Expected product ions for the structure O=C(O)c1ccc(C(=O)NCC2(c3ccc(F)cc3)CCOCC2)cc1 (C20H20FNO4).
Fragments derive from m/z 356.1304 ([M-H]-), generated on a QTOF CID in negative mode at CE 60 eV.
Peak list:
>30%: 76.0311 121.0455 147.0621 177.0721
5-30%: 76.0344 127.0538 133.0542 159.0619
CCS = 197.4
